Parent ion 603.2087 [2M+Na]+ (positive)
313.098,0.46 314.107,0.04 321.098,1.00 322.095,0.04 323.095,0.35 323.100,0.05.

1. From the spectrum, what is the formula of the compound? C15H18N2O2S
2. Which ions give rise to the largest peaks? 313.098 C15H18N2NaO2S+
3. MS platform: Bruker timsTOF Pro 2
4. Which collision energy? 20 eV
5. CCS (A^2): 247.1
